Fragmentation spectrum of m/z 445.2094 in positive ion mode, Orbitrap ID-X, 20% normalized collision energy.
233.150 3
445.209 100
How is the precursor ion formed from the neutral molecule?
[M+H]+
Mass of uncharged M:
444.2022
What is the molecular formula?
C23H24N8O2
Ring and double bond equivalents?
16
Annotation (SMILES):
Cc1nnc2ccc(N3CCCN(C(=O)Cn4nc(-c5ccccc5)ccc4=O)CC3)nn12
